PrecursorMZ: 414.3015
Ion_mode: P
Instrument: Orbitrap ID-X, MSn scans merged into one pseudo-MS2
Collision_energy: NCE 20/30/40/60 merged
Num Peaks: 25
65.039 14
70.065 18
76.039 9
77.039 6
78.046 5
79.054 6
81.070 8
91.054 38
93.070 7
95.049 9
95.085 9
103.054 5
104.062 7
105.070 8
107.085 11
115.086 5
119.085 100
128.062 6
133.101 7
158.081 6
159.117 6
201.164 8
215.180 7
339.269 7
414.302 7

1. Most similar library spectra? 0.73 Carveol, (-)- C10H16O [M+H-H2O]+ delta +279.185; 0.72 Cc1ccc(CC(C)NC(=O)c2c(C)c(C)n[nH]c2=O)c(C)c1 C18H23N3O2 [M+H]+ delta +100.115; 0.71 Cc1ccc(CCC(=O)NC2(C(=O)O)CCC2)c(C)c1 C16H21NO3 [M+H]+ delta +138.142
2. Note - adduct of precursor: [M+H-2H2O]+
3. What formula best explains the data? C26H43NO5
4. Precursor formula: C26H40NO3+
5. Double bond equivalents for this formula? 6
6. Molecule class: Steroids and steroid derivatives / Bile acids, alcohols and derivatives
7. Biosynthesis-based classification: Terpenoids; Steroids; Cholane steroids
8. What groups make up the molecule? carboxylic acid; amide; alcohol; steroid-type tetracycle
9. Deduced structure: CC(CCC(=O)NCC(=O)O)C1CCC2C3C(O)CC4CC(O)CCC4(C)C3CCC12C
